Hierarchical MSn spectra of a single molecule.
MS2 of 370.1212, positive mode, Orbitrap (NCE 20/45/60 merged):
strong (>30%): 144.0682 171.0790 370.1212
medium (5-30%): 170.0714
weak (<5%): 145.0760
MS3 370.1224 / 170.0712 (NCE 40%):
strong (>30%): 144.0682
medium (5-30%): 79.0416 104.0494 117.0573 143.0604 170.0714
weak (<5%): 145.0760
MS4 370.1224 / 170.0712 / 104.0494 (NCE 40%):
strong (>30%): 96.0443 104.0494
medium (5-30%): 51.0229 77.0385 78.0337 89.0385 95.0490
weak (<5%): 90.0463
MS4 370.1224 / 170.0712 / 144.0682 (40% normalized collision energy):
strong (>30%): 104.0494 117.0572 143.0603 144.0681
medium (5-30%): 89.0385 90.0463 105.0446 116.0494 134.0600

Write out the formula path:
C19H20N3O3S+, minus C9H12O3S gives C10H8N3+, minus CN gives C9H8N2+
adduct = [M+H]+
formula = C19H19N3O3S
smiles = CCCOc1ccc(S(=O)(=O)Nc2cccc(-c3cccnc3)n2)cc1
